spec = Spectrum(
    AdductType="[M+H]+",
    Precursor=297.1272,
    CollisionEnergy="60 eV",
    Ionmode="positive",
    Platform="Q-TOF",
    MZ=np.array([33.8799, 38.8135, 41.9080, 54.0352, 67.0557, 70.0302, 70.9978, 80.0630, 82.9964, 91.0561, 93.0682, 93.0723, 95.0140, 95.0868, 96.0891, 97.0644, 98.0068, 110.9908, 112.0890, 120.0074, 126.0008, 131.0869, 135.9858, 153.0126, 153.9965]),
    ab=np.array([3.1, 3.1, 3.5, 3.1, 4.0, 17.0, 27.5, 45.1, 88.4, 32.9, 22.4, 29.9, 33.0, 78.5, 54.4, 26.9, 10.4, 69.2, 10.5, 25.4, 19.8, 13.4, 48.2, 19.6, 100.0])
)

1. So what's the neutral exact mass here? 296.1195
2. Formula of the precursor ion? C14H21N2O3S+
3. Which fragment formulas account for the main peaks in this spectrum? 153.9965 C6H4NO2S+, 95.0868 C7H11+, 82.9964 C4H3S+
4. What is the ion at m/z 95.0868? C7H11+
5. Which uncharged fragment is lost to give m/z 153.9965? C8H17NO
6. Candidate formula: C14H20N2O3S
7. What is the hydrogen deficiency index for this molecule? 6
8. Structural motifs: amide, methoxy, thiophene
9. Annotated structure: COC1(C)CC(NC(=O)c2cc(C(N)=O)cs2)C1(C)C
